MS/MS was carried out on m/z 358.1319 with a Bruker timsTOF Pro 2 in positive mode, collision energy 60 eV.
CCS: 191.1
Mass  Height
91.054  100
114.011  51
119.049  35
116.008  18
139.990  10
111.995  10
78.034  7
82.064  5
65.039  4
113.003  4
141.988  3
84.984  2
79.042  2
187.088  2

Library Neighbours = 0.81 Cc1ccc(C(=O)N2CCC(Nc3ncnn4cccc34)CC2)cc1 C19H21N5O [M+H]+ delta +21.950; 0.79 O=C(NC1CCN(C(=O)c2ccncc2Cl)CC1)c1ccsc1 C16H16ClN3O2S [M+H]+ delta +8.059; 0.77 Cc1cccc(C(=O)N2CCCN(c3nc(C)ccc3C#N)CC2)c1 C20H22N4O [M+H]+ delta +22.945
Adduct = [M+H]+
Formula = C19H20ClN3O2
Fragments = 139.990 C6H3ClNO+; 119.049 C8H7O+; 114.011 C5H5ClN+; 111.995 C5H3ClN+; 91.054 C7H7+
Smiles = Cc1ccccc1C(=O)NC1CCN(C(=O)c2ccncc2Cl)CC1
